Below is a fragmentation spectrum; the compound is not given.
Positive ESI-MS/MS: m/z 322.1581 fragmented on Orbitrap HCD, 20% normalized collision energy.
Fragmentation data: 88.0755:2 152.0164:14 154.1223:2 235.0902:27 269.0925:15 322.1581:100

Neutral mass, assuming [M+H]+: 322.1581 - 1.0073 = 321.1508 Da.
Only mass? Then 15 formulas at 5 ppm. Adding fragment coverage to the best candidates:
C15H25ClFNO3 +0.4 ppm, 51%
C16H23N3O2S -0.9 ppm, 75%
C14H25FNO4P +0.9 ppm, 51%
C11H24ClN7S +1.8 ppm, 67%
C9H20FN9OS +3.9 ppm, 75%
Fragment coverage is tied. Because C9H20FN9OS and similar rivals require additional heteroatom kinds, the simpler C16H23N3O2S is chosen (-0.9 ppm; RDBE 7).
Assigned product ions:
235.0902 C12H15N2OS+, loss of morpholine (C4H9NO)
152.0164 C7H6NOS+, loss of C9H18N2O
Fragment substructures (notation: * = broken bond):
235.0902 *C1(CNC(=O)c2cccnc2SC)CCC1
152.0164 *C(=O)c1cccnc1SC
In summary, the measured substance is CSc1ncccc1C(=O)NCC1(N2CCOCC2)CCC1, of composition C16H23N3O2S.
